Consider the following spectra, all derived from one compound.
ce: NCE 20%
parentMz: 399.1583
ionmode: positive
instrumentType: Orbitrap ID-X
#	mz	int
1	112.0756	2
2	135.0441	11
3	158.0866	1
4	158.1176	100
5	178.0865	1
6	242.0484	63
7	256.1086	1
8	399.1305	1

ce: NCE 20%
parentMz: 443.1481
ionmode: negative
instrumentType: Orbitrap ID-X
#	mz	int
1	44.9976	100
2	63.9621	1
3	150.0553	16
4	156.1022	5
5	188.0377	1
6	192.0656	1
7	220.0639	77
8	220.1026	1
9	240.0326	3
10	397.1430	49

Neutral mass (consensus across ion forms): 398.1510 from 399.1583 as [M+H]+, 398.1499 from 443.1481 as [M+HCOO]-
formula	C18H26N2O6S
fragments	from the [M+H]+ precursor, 242.0484 C10H12NO4S+; 158.1176 C8H16NO2+; 135.0441 C8H7O2+
smiles	CCOC(=O)C1CCN(S(=O)(=O)CCNC(=O)c2ccc(OC)cc2)CC1
